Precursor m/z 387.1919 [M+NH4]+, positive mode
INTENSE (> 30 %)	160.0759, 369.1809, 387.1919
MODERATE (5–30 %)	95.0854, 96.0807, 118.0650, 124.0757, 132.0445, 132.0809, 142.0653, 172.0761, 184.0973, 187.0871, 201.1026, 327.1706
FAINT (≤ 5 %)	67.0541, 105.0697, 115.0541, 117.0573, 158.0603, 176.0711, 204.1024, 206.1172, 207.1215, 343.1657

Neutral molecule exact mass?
369.1576
Possible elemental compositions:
C12H25F2N7S2 (0.0 ppm), C14H23N7O3S (-0.6 ppm), C21H23NO5 (+1.2 ppm); 29 CHNOPSFCl formulas within 5 ppm
Which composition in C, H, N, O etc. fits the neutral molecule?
C21H23NO5
Formula, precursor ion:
C21H27N2O5+
Degrees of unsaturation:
11
How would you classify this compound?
Organoheterocyclic compounds > Benzazepines
NPClassifier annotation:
Alkaloids; Tyrosine alkaloids
Report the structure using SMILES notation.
COc1cc2c(cc1O)C1(OC)Cc3ccc4c(c3C1N(C)CC2)OCO4
Which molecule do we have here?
Fumaritridine
Instrument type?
Orbitrap ID-X
CE:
merged NCE 20/45/60
